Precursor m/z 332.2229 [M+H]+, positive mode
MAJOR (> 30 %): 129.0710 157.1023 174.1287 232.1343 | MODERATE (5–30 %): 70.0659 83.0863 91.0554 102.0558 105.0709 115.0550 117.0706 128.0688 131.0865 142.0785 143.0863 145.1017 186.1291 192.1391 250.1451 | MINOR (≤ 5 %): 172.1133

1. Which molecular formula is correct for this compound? C20H29NO3
2. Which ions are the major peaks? 232.1343 C14H18NO2+, 174.1287 C12H16N+, 129.0710 C10H9+
3. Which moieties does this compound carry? amide, alcohol, benzene ring, piperidine
4. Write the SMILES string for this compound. C1CCCCC1OCC(=O)N1CCC(c2ccccc2)C(CO)C1
5. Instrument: Bruker timsTOF Pro 2
6. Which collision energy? 40 eV
7. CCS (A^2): 186.3
